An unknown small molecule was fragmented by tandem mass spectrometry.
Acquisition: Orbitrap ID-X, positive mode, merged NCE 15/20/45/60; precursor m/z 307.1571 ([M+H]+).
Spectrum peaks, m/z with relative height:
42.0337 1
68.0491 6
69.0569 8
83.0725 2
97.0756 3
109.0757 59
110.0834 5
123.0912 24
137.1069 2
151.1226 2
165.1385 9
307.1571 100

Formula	C17H23ClN2O
Smiles	Cc1ccc(OCCCCCc2c(C)n[nH]c2C)c(Cl)c1
Name	2-chloro-4-methylphenyl 5-(3,5-dimethyl-1H-pyrazol-4-yl)pentyl ether
